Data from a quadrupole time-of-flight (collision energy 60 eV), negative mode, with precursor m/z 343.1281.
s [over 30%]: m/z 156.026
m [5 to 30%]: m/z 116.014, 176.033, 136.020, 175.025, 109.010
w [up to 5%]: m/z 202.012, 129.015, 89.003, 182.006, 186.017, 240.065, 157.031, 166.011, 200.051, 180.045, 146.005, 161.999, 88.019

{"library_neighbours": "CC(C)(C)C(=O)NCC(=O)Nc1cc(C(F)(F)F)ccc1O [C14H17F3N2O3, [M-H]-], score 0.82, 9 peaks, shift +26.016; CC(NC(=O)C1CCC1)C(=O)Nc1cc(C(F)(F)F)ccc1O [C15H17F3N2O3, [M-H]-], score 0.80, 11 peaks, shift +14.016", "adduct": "[M-H]-", "neutral_mass": "344.1348", "formula": "C16H19F3N2O3", "smiles": "CCC(=O)N1CCCC(C(=O)Nc2cc(C(F)(F)F)ccc2O)C1", "name": "N-[2-hydroxy-5-(trifluoromethyl)phenyl]-1-propanoylpiperidine-3-carboxamide"}
